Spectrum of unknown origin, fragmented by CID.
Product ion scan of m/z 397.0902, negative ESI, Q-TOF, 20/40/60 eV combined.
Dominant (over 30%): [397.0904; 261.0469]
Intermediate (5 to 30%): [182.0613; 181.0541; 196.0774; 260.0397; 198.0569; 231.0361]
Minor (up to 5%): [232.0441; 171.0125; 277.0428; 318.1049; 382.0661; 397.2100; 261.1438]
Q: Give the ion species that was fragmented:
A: [M-H]-
Q: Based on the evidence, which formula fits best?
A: C17H22N2O5S2
Q: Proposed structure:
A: CCN(CC)S(=O)(=O)c1ccc(NS(=O)(=O)c2ccc(OC)cc2)cc1
